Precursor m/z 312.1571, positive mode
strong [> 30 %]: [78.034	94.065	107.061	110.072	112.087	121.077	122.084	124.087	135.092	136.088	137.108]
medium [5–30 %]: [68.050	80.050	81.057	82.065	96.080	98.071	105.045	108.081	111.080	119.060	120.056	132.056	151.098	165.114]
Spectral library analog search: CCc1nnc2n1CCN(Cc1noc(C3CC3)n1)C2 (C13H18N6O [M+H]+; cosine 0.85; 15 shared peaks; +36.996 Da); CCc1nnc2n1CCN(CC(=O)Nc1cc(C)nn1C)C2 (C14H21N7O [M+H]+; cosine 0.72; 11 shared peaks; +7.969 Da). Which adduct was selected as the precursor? [M+H]+. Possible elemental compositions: C15H17N7O (+1.2 ppm), C15H25N3S2 (+2.7 ppm), C19H21NO3 (-7.5 ppm), C17H26ClNS (+7.6 ppm), C11H23ClFN5O2 (-8.4 ppm); 29 CHNOPSFCl formulas within 10 ppm. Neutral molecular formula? C15H17N7O. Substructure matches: tertiary amine; pyridine. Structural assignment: CCc1nnc2n1CCN(Cc1nc(-c3cccnc3)no1)C2. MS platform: Bruker timsTOF Pro 2. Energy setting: 60 eV. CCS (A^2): 166.8.
